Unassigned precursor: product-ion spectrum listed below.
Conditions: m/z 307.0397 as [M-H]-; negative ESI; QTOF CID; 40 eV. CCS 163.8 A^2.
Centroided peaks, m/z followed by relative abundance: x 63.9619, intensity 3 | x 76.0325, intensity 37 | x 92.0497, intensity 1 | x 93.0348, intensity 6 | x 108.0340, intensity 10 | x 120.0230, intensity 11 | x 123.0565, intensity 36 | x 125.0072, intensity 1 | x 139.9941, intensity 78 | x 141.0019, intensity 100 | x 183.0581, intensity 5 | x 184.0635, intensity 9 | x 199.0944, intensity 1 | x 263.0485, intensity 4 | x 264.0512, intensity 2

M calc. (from [M-H]-): 307.0397 + 1.0073 = 308.0470 Da
Formula: C13H12N2O5S, +0.9 ppm, RDBE 9 (one of 83 candidates at 10 ppm).
Product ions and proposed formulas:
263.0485 C12H11N2O3S-, loss of carbon dioxide (CO2)
141.0019 C6H5O2S-, loss of C7H6N2O3
139.9941 C6H4O2S-, loss of C7H7N2O3
123.0565 C6H7N2O-, loss of C7H4O4S
120.0230 C7H4O2-, loss of C6H7N2O3S
108.0340 C5H4N2O-, loss of C8H7O4S
93.0348 C6H5O-, loss of C7H6N2O4S
76.0325 C6H4-, loss of C7H7N2O5S
With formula C13H12N2O5S, the structure that explains the spectrum is Cn1cccc(NS(=O)(=O)c2ccc(C(=O)O)cc2)c1=O.
